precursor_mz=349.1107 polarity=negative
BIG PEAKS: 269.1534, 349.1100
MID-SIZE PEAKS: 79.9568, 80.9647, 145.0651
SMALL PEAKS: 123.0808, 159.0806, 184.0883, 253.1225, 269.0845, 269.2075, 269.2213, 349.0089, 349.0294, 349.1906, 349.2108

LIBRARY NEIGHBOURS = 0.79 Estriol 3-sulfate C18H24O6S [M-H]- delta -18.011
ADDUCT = [M-H]-
NEUTRAL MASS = 350.1188
FORMULA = C18H22O5S
NEUTRAL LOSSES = O3S (sulfur trioxide) to 269.1534
DIAGNOSTIC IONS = 79.9568 = SO3 radical anion
CLASS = Sulfated steroids
NAME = Estrone sulfate
SMILES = CC12CCC3c4ccc(OS(=O)(=O)O)cc4CCC3C1CCC2=O
MAIN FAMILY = Hominidae
INSTRUMENT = Orbitrap ID-X
COLLISION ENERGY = NCE 20/45/60 merged
